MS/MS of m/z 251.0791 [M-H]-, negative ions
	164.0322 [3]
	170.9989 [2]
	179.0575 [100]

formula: C10H12N4O4
fragments: 179.0575 C7H7N4O2-
class: Imidazopyrimidines
smiles: Cn1c(=O)c2c(ncn2CCC(=O)O)n(C)c1=O
instrument: Bruker timsTOF Pro 2
collision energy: 20 eV
ccs: 159.2
